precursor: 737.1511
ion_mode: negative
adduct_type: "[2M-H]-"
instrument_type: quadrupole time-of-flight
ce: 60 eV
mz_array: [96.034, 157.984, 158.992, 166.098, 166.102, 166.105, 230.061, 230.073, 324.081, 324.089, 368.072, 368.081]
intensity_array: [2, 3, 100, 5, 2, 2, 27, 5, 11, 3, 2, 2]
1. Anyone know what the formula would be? C15H16FN3O5S
2. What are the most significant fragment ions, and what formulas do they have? 230.061 C8H12N3O3S-, 166.098 C8H12N3O-, 158.992 C6H4FO2S-
3. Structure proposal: c1(S(=O)(=O)Nc2cnn(C3CCOC3)c2C)cc(F)cc(C(=O)O)c1
